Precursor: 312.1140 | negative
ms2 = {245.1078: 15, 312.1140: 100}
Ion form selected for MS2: [M-H]-
Neutral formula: C20H15N3O
Total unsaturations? 15
Structure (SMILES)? c1ccccc1-n1nc(C(=O)CC#N)c2c1-c1ccccc1CC2
Which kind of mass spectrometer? Orbitrap ID-X
Collision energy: NCE 20%
